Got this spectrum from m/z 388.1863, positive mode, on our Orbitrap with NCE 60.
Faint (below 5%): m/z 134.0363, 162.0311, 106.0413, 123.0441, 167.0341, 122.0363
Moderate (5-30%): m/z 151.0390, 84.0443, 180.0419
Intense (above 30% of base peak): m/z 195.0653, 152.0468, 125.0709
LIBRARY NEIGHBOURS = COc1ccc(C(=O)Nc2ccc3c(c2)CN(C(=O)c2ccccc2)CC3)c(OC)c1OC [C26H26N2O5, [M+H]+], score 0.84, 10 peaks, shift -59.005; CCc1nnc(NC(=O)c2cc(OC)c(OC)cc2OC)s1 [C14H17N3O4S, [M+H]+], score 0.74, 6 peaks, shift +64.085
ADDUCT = [M+H]+
NEUTRAL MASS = 387.1794
CANDIDATE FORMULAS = C20H25N3O5 (-1.0 ppm), C11H27F2N9S2 (-2.2 ppm), C13H25N9O3S (-2.8 ppm), C11H24F3N9OS (+3.5 ppm), C13H22F5N7O (-4.1 ppm); 36 CHNOPSFCl formulas within 5 ppm
FORMULA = C20H25N3O5
SMILES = N1(C(=O)c2ccc(OC)c(OC)c2OC)CCC(Oc2cc(C)nc(C)n2)C1
